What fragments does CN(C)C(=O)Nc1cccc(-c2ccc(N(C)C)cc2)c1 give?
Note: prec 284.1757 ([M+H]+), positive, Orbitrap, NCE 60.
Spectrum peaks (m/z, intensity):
high, 30-100%: 224.094 [C14H12N2O+]
mid, 5-30%: 223.087 [C14H11N2O+]
low, 0-5%: 72.044 [C3H6NO+], 239.118 [C15H15N2O+]
